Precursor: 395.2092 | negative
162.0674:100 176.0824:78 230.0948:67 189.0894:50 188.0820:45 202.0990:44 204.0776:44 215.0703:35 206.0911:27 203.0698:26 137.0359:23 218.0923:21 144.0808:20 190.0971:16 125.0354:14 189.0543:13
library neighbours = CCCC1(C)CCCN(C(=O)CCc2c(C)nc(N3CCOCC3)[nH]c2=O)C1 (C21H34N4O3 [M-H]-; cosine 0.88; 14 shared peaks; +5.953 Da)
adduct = [M-H]-
formula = C22H28N4O3
smiles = Cc1cccc2c1CCN(C(=O)CCc1c(C)nc(N3CCOCC3)[nH]c1=O)C2
instrument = Bruker timsTOF Pro 2
collision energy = 60 eV
ccs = 198.2
